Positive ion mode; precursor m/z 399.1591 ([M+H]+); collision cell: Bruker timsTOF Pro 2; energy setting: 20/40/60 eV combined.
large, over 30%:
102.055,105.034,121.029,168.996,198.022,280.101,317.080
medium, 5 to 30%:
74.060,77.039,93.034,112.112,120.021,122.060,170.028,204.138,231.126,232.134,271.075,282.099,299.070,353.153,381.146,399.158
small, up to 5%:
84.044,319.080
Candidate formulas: C18H26N2O6S (+1.7 ppm), C13H27ClN6O4S (+3.8 ppm), C13H28Cl2N8S (-4.1 ppm), C11H20F6N6O3 (+4.3 ppm), C17H21F3N6S (+4.5 ppm); 136 CHNOPSFCl formulas within 10 ppm. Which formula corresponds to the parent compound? C18H26N2O6S. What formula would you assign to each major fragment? 381.146 C18H25N2O5S+; 317.080 C12H17N2O6S+; 280.101 C14H18NO3S+; 198.022 C8H8NO3S+; 168.996 C7H5O3S+; 105.034 C7H5O+; 102.055 C4H8NO2+; 77.039 C6H5+. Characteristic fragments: 105.034 = benzoyl, 77.039 = phenyl. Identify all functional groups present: carboxylic acid; amide; alcohol; sulfonamide; benzene ring. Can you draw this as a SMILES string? CC(O)C(NC(=O)c1cccc(S(=O)(=O)N(C)C2CCCCC2)c1)C(=O)O.
